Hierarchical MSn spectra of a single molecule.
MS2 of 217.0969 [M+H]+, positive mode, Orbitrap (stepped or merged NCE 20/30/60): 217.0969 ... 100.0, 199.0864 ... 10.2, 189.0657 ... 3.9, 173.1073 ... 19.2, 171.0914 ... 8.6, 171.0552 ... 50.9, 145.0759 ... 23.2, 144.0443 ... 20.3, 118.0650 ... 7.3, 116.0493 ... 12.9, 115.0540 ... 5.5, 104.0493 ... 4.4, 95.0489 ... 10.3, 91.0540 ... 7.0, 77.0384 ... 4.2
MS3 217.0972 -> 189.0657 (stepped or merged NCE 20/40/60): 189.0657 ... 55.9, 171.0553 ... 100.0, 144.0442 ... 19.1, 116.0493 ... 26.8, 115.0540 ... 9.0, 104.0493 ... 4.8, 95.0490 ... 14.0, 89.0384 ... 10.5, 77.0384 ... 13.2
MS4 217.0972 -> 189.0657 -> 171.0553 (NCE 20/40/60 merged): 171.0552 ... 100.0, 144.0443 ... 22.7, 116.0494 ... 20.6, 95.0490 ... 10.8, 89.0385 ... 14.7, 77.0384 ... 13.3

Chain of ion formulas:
C12H13N2O2+ -(C2H4)-> C10H9N2O2+ -(H2O)-> C10H7N2O+
- What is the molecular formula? C12H12N2O2
- SMILES: CCn1ncc(C(=O)O)c1-c1ccccc1
